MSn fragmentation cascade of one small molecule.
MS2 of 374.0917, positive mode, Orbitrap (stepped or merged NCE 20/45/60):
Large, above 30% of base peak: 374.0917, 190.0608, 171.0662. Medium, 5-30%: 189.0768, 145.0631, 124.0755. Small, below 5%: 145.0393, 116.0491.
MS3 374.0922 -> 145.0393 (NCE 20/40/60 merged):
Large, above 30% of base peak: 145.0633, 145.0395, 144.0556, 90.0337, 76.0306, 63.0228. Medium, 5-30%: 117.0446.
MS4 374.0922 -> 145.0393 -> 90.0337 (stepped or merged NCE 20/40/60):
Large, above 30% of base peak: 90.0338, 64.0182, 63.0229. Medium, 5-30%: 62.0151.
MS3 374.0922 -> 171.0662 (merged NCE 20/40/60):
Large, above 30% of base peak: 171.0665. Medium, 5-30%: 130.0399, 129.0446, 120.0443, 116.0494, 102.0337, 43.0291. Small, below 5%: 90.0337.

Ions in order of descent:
C16H16N5O4S+ -(C7H9NO4S)-> C9H7N4+
- PRECURSOR_TYPE: [M+H]+
- Predicted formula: C16H15N5O4S
- Deduced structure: CCOc1ncccc1S(=O)(=O)NC(=O)c1ccc(-n2cnnc2)cc1
